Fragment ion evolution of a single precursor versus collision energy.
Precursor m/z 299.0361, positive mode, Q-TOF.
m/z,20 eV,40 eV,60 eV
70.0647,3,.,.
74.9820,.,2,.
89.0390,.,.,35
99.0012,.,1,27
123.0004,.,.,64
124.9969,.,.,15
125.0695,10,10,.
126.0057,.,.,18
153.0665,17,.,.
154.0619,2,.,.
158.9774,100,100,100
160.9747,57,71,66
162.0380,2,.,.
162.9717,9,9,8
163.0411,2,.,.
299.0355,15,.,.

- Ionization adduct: [M+H]+
- Exercise: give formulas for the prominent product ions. 158.9774 C7H5Cl2+; 153.0665 C7H9N2O2+; 125.0695 C6H9N2O+; 123.0004 C7H4Cl+; 89.0390 C7H5+
- Write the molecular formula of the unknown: C13H12Cl2N2O2
- Structure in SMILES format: O=C1CN(C2CC2)C(=O)N1Cc1ccc(Cl)cc1Cl
